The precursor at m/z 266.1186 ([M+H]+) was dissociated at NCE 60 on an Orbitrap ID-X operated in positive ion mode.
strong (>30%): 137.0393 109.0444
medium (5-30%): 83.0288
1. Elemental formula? C14H16FNO3
2. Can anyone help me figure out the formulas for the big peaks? 137.0393 C8H6FO+; 109.0444 C7H6F+
3. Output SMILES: Cc1ccc(C(=O)N2CCC(C)(C(=O)O)C2)c(F)c1
